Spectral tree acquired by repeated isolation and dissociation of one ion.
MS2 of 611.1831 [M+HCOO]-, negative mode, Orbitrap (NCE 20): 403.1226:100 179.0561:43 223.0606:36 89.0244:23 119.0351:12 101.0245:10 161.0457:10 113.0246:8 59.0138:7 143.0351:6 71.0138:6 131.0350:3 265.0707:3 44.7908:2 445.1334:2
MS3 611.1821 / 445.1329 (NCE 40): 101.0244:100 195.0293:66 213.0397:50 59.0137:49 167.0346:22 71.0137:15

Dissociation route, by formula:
C24H35O18-, minus C5H10O6 gives C19H25O12-
FORMULA	C23H34O16
NAME	Methyl glucooleoside
SMILES	CC=C1C(OC2OC(CO)C(O)C(O)C2O)OC=C(C(=O)OC)C1CC(=O)OC1OC(CO)C(O)C(O)C1O
